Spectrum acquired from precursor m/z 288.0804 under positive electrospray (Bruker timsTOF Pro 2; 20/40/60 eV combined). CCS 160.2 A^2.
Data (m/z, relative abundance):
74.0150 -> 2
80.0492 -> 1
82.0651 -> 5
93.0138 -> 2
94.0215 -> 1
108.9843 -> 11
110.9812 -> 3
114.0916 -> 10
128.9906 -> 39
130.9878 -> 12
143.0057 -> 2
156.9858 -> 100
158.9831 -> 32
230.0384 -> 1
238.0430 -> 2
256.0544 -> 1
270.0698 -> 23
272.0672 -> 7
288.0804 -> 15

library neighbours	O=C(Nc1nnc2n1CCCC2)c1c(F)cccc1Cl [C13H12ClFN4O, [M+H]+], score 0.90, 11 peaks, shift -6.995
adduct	[M+H]+
formula	C13H15ClFNO3
smiles	C(=O)(c1ccc(Cl)cc1F)N1CC(OC)CC1CO
